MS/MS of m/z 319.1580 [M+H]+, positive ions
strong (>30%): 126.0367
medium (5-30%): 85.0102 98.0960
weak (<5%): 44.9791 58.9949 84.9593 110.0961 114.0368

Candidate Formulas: C10H25Cl2FN6 (+1.7 ppm), C16H22N4OS (-2.2 ppm), C17H23N2O2P (+3.2 ppm); 18 CHNOPSFCl formulas within 5 ppm
Formula: C16H22N4OS
Precursor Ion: C16H23N4OS+
Smiles: n1ccnc(OCC2CCN(Cc3sc(C)nc3C)CC2)c1
Instrument: Orbitrap ID-X
Collision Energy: NCE 60%
